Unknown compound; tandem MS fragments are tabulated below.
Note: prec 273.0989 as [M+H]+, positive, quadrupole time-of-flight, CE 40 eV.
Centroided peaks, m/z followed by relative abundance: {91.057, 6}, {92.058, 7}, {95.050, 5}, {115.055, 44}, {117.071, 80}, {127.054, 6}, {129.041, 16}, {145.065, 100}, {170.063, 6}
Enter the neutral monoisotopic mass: 272.0909
Determine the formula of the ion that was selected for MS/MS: C13H13N4O3+
Fragment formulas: 145.065 C10H9O+; 117.071 C9H9+; 115.055 C9H7+
Which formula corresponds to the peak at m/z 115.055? C9H7+
Neutral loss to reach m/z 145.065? C3H4N4O2
So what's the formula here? C13H12N4O3
Note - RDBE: 10
What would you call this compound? N-[1-(1-benzofuran-2-yl)ethyl]-5-oxo-2,5-dihydro-1H-1,2,4-triazole-3-carboxamide
Compound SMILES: CC(NC(=O)c1nc(=O)[nH][nH]1)c1cc2ccccc2o1
